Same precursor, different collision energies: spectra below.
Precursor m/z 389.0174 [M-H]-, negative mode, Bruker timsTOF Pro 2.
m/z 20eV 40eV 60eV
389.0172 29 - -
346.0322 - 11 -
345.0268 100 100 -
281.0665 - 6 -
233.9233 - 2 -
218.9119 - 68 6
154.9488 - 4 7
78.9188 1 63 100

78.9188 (Br-) becomes the base peak at high energy, while 345.0268 (C13H18BrN2O2S-) holds that role at low energy.
- Annotate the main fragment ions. 345.0268 C13H18BrN2O2S-; 218.9119 C6H4BrO2S-; 78.9188 Br-
- State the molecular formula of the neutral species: C14H19BrN2O4S
- Write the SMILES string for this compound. C(=O)(O)c1ccc(S(=O)(=O)NCCN2CCCCC2)c(Br)c1
